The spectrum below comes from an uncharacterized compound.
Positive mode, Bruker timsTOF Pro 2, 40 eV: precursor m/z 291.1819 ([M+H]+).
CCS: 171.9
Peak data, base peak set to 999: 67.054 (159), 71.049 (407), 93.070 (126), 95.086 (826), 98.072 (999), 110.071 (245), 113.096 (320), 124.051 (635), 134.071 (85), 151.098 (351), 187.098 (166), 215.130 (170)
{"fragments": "215.130 C12H15N4+, 151.098 C7H11N4+, 124.051 C5H6N3O+, 113.096 C7H13O+, 110.071 C5H8N3+, 98.072 C4H8N3+, 95.086 C7H11+, 71.049 C4H7O+", "formula": "C15H22N4O2", "name": "N-[1-(2-cyanoethyl)-5-methyl-1H-pyrazol-3-yl]-2-ethyloxane-3-carboxamide", "smiles": "CCC1OCCCC1C(=O)Nc1cc(C)n(CCC#N)n1"}
